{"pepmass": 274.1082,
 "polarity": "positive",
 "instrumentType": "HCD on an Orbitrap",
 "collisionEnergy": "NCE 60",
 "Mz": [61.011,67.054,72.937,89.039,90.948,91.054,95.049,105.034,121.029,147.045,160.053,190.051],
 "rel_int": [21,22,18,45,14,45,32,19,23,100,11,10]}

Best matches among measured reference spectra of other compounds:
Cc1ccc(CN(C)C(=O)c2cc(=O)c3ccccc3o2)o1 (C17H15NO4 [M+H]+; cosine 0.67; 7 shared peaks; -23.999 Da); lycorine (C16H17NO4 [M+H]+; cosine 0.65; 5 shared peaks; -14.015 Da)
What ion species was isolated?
[M+H]+
Which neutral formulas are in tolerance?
C10H18F3NO2S (-0.4 ppm), C9H21Cl2N3O2 (-0.6 ppm), C12H16FNO5 (-1.2 ppm), C7H17ClFN5O3 (+1.9 ppm), C15H15NO4 (+3.0 ppm); 11 CHNOPSFCl formulas within 5 ppm
State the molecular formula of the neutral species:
C15H15NO4
Which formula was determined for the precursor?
C15H16NO4+
Interpreted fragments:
190.051 C10H8NO3+; 147.045 C9H7O2+; 95.049 C6H7O+; 67.054 C5H7+
Proposed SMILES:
O=C(NCC1(O)CCC1)c1cc(=O)c2ccccc2o1
